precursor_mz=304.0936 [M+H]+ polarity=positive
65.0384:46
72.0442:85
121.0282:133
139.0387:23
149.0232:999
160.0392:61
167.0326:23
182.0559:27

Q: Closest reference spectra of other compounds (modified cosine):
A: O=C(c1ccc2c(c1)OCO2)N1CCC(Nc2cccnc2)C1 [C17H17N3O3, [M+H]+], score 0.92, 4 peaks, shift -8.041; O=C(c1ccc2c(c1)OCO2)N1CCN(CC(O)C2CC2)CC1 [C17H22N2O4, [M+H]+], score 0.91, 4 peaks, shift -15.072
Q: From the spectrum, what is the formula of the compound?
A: C14H13N3O5
Q: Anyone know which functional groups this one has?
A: amide, methoxy, benzene ring, pyrimidine
Q: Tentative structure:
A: COc1ncc(NC(=O)c2ccc3c(c2)OCO3)c(OC)n1
Q: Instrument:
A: Orbitrap ID-X
Q: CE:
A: NCE 60
